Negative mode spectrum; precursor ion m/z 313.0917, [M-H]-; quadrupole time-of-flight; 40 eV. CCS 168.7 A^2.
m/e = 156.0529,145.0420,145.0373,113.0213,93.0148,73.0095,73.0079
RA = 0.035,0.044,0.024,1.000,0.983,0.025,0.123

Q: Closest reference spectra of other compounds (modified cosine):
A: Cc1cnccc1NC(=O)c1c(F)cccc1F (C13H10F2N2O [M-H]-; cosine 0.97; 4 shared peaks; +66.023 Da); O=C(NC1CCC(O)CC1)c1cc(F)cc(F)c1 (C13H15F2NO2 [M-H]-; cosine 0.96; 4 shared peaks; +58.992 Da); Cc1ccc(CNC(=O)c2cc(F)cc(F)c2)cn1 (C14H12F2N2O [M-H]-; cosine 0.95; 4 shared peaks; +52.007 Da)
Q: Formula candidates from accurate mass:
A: C8H19FN6O2S2 (-1.6 ppm), C16H12F2N4O (+3.4 ppm), C15H14N4O4 (-8.0 ppm); 54 CHNOPSFCl formulas within 10 ppm
Q: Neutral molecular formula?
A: C16H12F2N4O
Q: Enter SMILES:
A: Cn1cnnc1-c1ccccc1NC(=O)c1cc(F)ccc1F
